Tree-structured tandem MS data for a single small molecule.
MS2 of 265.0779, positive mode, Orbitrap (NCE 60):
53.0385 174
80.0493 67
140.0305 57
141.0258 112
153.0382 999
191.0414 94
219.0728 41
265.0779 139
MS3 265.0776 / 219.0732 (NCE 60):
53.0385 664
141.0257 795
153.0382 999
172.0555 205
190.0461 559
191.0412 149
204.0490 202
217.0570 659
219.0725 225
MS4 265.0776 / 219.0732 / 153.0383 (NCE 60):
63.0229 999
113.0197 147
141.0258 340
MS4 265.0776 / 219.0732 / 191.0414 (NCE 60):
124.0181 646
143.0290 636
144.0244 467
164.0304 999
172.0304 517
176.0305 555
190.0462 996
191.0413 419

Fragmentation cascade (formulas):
C13H11F2N2O2+, minus CH2O2 gives C12H9F2N2+, minus C2H4 gives C10H5F2N2+
ADDUCT	[M+H]+
FORMULA	C13H10F2N2O2
SMILES	O=C(O)c1nn(-c2ccc(F)c(F)c2)c2c1CCC2
